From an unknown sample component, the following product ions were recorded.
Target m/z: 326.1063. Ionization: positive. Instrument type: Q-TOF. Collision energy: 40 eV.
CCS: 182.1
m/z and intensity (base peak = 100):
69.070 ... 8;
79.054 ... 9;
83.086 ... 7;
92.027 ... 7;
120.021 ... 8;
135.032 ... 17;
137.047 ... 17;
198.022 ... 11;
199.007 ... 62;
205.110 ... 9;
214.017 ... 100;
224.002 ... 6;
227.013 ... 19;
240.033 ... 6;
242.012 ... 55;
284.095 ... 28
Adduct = [M+H]+
Neutral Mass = 325.0984
Formula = C15H19NO5S
Groups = carboxylic acid; amide; benzene ring
Smiles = c1c(NC(=O)CC(C)C2CC2)cc(C(=O)O)cc1S(C)(=O)=O
